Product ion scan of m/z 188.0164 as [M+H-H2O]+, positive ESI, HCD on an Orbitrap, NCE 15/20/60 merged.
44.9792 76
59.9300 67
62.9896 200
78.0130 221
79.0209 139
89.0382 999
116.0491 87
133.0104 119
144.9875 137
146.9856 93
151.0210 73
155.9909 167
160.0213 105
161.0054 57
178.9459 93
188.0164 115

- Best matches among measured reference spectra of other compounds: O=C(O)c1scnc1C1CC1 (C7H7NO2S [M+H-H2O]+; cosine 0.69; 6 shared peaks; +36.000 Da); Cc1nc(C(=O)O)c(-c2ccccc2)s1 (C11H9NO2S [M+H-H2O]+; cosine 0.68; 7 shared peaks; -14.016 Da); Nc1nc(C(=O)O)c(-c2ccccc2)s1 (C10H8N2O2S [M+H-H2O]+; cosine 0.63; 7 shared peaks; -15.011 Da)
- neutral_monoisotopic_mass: 205.0197
- Formulas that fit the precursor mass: C10H7NO2S (-0.3 ppm), C4H6F3NO5 (-0.6 ppm), C5H8ClN5S (+3.9 ppm), C5H10F3NS2 (-4.8 ppm), C7H5F2NO4 (+5.0 ppm); 6 CHNOPSFCl formulas within 5 ppm
- Anyone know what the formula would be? C10H7NO2S
- Putative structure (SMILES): O=C(O)c1ncsc1-c1ccccc1
